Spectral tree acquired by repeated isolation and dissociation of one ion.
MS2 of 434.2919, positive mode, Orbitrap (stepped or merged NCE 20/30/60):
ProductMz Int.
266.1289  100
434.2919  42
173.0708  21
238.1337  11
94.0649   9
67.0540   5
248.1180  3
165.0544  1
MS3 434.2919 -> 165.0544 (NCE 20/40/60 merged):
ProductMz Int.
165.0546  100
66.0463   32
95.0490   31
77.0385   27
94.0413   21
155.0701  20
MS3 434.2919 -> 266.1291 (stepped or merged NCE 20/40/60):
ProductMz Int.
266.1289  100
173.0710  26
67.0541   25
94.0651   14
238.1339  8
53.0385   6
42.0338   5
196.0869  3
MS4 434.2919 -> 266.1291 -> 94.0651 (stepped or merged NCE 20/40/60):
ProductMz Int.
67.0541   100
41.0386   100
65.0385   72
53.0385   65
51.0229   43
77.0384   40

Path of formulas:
C26H36N5O+ -(C10H20N2)-> C16H16N3O+ -(C10H8N2O)-> C6H8N+
ADDUCT	[M+H]+
FORMULA	C26H35N5O
SMILES	O=C(C1CCCN(c2ccc(-c3ccccc3)nn2)C1)N1CCN(C2CCCCC2)CC1
NAME	3-[3-(4-CYCLOHEXYLPIPERAZINE-1-CARBONYL)PIPERIDIN-1-YL]-6-PHENYLPYRIDAZINE
